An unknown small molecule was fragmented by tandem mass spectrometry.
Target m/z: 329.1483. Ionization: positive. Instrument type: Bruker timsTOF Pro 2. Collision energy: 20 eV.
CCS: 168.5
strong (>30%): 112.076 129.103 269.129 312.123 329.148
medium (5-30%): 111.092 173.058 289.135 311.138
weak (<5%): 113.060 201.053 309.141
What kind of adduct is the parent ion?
[M+H]+
Composition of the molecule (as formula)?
C16H19F3N2O2
Resolved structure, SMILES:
CC1NC(=O)CCC1NC(=O)CCc1ccccc1C(F)(F)F
